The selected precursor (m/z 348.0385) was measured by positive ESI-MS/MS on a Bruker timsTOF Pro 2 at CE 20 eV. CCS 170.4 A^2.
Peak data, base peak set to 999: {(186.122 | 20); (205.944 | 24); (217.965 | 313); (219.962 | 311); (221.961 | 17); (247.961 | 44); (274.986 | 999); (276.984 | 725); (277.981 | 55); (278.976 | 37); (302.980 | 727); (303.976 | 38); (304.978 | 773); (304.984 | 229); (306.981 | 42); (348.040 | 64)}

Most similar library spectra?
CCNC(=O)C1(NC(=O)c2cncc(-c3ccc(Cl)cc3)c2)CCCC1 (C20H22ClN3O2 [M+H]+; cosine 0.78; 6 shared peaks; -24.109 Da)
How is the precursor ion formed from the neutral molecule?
[M+H]+
Formula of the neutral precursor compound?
C12H18BrN3O2S
What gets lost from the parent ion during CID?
C2H7N (dimethylamine or ethylamine) to 302.980
Tentative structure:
CNC(=O)CN(C)C(=O)C(c1cc(Br)cs1)N(C)C
